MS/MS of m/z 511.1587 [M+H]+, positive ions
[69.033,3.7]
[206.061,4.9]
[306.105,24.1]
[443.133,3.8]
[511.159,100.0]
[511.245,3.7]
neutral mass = 510.1515
formula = C26H21F3N4O4
precursor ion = C26H22F3N4O4+
smiles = c1(NC(=O)C2(C(=O)Nc3ccc(F)cc3)CC2)cc(F)c(Oc2ccnc(NC(=O)C3CC3)c2)cc1F
name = Altiratinib
instrument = Orbitrap ID-X
collision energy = NCE 20%
